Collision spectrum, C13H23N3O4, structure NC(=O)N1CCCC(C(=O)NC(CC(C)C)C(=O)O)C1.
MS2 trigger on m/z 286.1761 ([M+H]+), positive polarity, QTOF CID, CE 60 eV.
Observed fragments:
strong (>30%): 84.081 [C5H10N+]
medium (5-30%): 82.065 [C5H8N+] 83.050 [C5H7O+] 94.066 [C6H8N+] 110.061 [C6H8NO+] 112.076 [C6H10NO+] 139.087 [C7H11N2O+]
weak (<5%): 127.088 [C6H11N2O+]
CCS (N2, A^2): 168.7
